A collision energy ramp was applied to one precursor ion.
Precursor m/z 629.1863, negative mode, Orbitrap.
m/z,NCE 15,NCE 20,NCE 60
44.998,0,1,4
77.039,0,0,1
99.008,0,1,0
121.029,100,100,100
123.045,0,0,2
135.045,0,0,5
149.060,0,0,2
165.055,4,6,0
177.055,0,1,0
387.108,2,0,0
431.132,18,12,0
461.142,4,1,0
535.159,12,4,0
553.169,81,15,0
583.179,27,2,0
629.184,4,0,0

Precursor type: [M+HCOO]-
Which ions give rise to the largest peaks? 583.179 C30H31O12-; 553.169 C29H29O11-; 535.159 C29H27O10-; 431.132 C22H23O9-; 121.029 C7H5O2-
Suggest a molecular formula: C30H32O12
Compound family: Terpene glycosides
NPClassifier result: Terpenoids > Monoterpenoids > Pinane monoterpenoids
Assigned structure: CC12CC3(O)OC(O1)C1(COC(=O)c4ccccc4)C3CC21OC1OC(COC(=O)c2ccccc2)C(O)C(O)C1O
Which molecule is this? Benzoylpaeoniflorin
Usual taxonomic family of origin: Paeoniaceae
